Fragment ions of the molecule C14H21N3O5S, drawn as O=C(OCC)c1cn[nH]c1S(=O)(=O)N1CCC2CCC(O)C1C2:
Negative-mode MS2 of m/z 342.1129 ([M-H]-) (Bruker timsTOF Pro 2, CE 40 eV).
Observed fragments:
- tall [>30%]: 342.1142 137.0353
- medium [5-30%]: 314.0833 296.0717 270.0928 139.0510 109.0042 94.0175 93.0100
- short [<5%]: 340.0990 202.0051 146.0025 112.0399
CCS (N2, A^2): 176.6
